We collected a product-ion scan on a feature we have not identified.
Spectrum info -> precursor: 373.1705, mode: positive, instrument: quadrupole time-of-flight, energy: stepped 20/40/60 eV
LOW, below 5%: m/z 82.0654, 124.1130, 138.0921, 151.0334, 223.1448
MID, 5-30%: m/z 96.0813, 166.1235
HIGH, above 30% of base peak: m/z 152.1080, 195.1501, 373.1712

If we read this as [M+H]+, the neutral should be 373.1705 - 1.0073 = 372.1632 Da.
Elemental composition C19H24N4O2S (+3.3 ppm, RDBE 10), picked from 83 formulas within 10 ppm.
Peak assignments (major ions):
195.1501 C11H19N2O+, loss of C8H6N2OS
166.1235 C10H16NO+, loss of C9H9N3OS
152.1080 C9H14NO+, loss of C10H11N3OS
138.0921 C8H12NO+, loss of C11H13N3OS
124.1130 C8H14N+, loss of C11H11N3O2S
96.0813 C6H10N+, loss of C13H15N3O2S
82.0654 C5H8N+, loss of C14H17N3O2S
Taken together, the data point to O=C(CN1CCC(N2CCCCC2=O)CC1)Nc1nc2ccccc2s1 (C19H24N4O2S).
